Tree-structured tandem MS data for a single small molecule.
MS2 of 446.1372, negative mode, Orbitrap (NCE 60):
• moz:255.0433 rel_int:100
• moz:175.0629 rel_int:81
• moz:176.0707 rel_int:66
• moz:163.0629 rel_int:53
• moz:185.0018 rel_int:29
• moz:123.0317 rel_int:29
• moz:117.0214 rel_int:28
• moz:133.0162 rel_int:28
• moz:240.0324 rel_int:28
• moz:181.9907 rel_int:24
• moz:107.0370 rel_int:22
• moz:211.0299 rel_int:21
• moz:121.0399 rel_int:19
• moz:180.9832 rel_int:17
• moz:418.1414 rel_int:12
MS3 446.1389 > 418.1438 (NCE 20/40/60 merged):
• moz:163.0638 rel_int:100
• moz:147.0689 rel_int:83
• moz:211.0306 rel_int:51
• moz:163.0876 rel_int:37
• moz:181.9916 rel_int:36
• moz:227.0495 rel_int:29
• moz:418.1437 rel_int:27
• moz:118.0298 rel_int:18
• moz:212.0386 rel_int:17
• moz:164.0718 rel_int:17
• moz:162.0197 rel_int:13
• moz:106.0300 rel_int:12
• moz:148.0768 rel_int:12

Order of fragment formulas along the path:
C21H24N3O6S- -(CO)-> C20H24N3O5S-
1. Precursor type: [M-H]-
2. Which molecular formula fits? C21H25N3O6S
3. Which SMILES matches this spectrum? N1C(=O)C(CC)Oc2ccc(S(=O)(=O)N3CCC(C(=O)NCc4ccco4)CC3)cc21
4. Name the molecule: 1-[(2-ETHYL-3-OXO-3,4-DIHYDRO-2H-1,4-BENZOXAZIN-6-YL)SULFONYL]-N-[(FURAN-2-YL)METHYL]PIPERIDINE-4-CARBOXAMIDE
